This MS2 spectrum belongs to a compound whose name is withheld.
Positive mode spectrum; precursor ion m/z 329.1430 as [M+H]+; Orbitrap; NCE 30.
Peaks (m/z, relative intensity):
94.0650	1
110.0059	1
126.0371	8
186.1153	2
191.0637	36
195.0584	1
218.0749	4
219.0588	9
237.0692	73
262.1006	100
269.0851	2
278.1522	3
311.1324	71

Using [M+H]+, the arithmetic 329.1430 - 1.0073 gives 328.1357 Da for M.
With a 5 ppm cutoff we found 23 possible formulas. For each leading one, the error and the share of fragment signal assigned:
C17H20N4OS -0.2 ppm, 76%
C11H19F3N4O4 -0.4 ppm, 72%
C14H21FN4O2S -3.7 ppm, 76%
Tied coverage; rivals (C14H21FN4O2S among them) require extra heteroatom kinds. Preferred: C17H20N4OS, -0.2 ppm, RDBE 10.
Explained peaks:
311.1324 C17H19N4S+, loss of water (H2O)
262.1006 C13H16N3OS+, loss of C4H5N
219.0588 C11H11N2OS+, loss of C6H10N2
191.0637 C10H11N2S+, loss of C7H10N2O
126.0371 C6H8NS+, loss of C11H13N3O
Which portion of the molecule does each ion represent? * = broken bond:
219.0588 *C(=O)c1nc(-n2cccc2)sc1C(C)C
191.0637 *c1nc(-n2cccc2)sc1C(C)C
126.0371 *c1nc(*)c(C(C)C)s1
Compound: CC(C)c1sc(-n2cccc2)nc1C(=O)NCCn1cccc1; Formula: C17H20N4OS
